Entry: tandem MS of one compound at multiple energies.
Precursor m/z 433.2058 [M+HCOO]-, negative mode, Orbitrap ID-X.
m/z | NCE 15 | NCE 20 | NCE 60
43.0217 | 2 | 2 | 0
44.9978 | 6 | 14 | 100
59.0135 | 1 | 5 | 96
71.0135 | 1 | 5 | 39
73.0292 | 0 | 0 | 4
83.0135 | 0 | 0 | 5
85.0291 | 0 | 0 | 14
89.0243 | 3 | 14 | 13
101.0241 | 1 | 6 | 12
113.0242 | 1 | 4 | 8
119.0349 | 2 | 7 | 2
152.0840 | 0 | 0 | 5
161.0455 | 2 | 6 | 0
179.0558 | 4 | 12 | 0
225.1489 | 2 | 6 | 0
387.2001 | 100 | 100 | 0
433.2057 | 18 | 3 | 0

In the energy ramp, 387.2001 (C19H31O8-) starts as the base peak and 44.9978 (CHO2-) ends as it.
- What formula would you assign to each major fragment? 387.2001 C19H31O8-, 179.0558 C6H11O6-, 101.0241 C4H5O3-, 89.0243 C3H5O3-, 85.0291 C4H5O2-, 71.0135 C3H3O2-, 59.0135 C2H3O2-, 44.9978 CHO2-
- Anyone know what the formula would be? C19H32O8
- NPClassifier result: Terpenoids; Apocarotenoids
- SMILES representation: C(C)(CCC1(O)C(C)=CC(=O)CC1(C)C)OC1OC(CO)C(O)C(O)C1O
- Exam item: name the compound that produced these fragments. icariside B5
- Organisms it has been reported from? Sarcandra glabra, Camellia sinensis
